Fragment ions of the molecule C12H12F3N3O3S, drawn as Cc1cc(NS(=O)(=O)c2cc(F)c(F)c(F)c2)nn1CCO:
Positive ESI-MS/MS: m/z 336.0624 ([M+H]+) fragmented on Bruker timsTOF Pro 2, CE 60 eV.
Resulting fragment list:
110.0719(1.00), 81.0455(0.19), 83.0612(0.14) C4H7N2+, 97.0641(0.10), 96.0564(0.06)
93.0456(0.06)
